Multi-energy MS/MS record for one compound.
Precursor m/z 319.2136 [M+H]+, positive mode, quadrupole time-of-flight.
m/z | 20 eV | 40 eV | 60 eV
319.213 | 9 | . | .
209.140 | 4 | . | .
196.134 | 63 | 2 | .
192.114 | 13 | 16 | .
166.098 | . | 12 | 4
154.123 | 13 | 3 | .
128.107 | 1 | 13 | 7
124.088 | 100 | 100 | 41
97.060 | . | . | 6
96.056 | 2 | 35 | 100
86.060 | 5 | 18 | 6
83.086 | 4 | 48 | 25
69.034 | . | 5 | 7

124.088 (C6H10N3+) is most intense at low collision energy but is overtaken by 96.056 (C4H6N3+) at high collision energy.
Give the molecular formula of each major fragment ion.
196.134 C11H18NO2+; 192.114 C10H14N3O+; 166.098 C8H12N3O+; 154.123 C9H16NO+; 128.107 C7H14NO+; 124.088 C6H10N3+; 96.056 C4H6N3+; 86.060 C4H8NO+
What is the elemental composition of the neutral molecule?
C17H26N4O2
Can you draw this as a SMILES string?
CC(CC(=O)N1CCCn2nccc21)NC(=O)C1CCCCC1
